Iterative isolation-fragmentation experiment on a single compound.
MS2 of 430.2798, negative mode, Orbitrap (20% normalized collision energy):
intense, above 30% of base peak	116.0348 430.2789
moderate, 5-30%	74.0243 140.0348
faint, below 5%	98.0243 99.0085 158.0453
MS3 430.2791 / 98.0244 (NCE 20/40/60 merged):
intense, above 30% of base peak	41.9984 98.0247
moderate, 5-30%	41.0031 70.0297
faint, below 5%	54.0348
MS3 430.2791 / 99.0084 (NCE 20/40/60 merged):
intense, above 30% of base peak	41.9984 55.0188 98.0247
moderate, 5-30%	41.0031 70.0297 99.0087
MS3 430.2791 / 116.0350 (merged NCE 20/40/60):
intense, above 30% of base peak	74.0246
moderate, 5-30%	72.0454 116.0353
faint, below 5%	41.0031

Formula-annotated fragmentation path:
C22H40NO7-, minus C18H36O5 gives C4H4NO2-
C22H40NO7-, minus C18H37NO4 gives C4H3O3-
C22H40NO7-, minus C18H34O4 gives C4H6NO3-
{"adduct": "[M-H]-", "formula": "C22H41NO7", "class": "Fatty Acyls / Fatty acids and conjugates", "smiles": "CCCCCCC(O)CCCCCCC=CC(O)C(OC(C)=O)C(O)C(N)C(=O)O", "name": "Fumifungin"}
